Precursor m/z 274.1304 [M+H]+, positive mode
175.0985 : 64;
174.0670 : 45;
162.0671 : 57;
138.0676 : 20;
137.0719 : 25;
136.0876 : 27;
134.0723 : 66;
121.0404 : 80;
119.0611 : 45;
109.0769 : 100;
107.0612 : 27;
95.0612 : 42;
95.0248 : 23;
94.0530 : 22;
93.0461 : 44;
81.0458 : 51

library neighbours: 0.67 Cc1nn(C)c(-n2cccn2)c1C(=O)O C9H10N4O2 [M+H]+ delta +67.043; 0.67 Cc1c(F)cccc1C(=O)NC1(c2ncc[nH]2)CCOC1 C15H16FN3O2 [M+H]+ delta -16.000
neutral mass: 273.1226
candidate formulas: C7H21Cl2N7 (-1.6 ppm), C13H15N5O2 (+2.0 ppm), C13H23NOS2 (+3.7 ppm), C8H15F4N5O (+6.8 ppm), C8H21FN3O4P (-8.2 ppm); 17 CHNOPSFCl formulas within 10 ppm
formula: C13H15N5O2
fragments: 162.0671 C8H8N3O+; 134.0723 C7H8N3+; 121.0404 C6H5N2O+; 109.0769 C6H9N2+; 81.0458 C4H5N2+
smiles: c1(C2OCCC2NC(=O)c2ccnnc2C)ccn[nH]1
instrument: Bruker timsTOF Pro 2
collision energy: 40 eV
ccs: 165.9
